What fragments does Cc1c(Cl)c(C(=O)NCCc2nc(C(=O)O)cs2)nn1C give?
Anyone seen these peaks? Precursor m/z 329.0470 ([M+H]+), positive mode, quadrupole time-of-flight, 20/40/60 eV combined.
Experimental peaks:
87.9960 (2), 110.0065 (12, C5H4NS+), 112.0222 (7, C5H6NS+), 138.0016 (83, C6H4NOS+), 156.0121 (35, C6H6NO2S+), 157.0169 (100, C6H6ClN2O+), 174.0436 (40, C6H9ClN3O+), 311.0368 (5, C12H12ClN4O2S+), 329.0478 (6, C12H14ClN4O3S+)
